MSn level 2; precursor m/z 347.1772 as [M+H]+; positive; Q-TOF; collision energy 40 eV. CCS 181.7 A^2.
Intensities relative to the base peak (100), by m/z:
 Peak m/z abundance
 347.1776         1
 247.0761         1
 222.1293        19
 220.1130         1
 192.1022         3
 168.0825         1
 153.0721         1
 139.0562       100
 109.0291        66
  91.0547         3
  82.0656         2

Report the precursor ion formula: C19H24FN2O3+
Assigned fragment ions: 222.1293 C13H17FNO+, 192.1022 C11H14NO2+, 139.0562 C8H8FO+
For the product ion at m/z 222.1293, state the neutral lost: C6H7NO2
Write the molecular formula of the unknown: C19H23FN2O3
In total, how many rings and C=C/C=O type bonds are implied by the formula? 9
Please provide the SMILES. COc1cc(F)cc(CN2CCC(NC(=O)c3ccoc3C)CC2)c1
Assigned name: N-{1-[(3-fluoro-5-methoxyphenyl)methyl]piperidin-4-yl}-2-methylfuran-3-carboxamide
